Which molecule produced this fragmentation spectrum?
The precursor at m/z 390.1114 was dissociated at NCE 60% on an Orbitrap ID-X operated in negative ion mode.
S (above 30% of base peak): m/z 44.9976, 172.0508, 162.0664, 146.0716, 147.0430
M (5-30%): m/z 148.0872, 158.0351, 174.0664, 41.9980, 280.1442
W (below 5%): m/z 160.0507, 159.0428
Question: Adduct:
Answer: [M+HCOO]-
Question: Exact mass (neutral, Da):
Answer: 345.1147
Question: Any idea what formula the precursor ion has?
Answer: C18H20N3O5S-
Question: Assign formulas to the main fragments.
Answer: 174.0664 C9H8N3O-, 148.0872 C8H10N3-, 146.0716 C8H8N3-
Question: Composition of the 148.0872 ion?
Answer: C8H10N3-
Question: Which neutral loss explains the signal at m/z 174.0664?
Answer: C9H12O4S
Question: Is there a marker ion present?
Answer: 41.9980 = cyanate
Question: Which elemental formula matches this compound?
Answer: C17H19N3O3S
Question: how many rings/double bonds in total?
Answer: 10
Question: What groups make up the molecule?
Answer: amide, aniline nitrogen, sulfonamide, benzene ring
Question: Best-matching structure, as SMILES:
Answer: CC(C(=O)Nc1ccc2c(c1)N(C)S(=O)(=O)N2C)c1ccccc1
